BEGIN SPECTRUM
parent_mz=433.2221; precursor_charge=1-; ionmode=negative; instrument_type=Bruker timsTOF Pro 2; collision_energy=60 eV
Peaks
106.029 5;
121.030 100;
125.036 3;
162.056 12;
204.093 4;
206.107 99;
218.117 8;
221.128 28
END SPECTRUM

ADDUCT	[M+HCOO]-
FORMULA	C19H28N6O3
SMILES	CCC(C)Oc1cc(CN2CCN(C(=O)Cn3cnnn3)CC2)ccc1OC
